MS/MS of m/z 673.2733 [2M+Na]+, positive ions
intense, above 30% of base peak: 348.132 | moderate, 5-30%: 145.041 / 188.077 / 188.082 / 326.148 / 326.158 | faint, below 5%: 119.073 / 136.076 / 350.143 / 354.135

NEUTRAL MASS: 325.1426
FORMULA: C18H19N3O3
FRAGMENTS: 348.132 C18H19N3NaO3+, 145.041 C8H5N2O+, 119.073 C8H9N+
NAME: 4-({1-[2-(3-methyl-1,2-oxazol-5-yl)pyrrolidin-1-yl]-1-oxopropan-2-yl}oxy)benzonitrile
SMILES: Cc1cc(C2CCCN2C(=O)C(C)Oc2ccc(C#N)cc2)on1
INSTRUMENT: Bruker timsTOF Pro 2
COLLISION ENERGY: 40 eV
CCS: 247.3
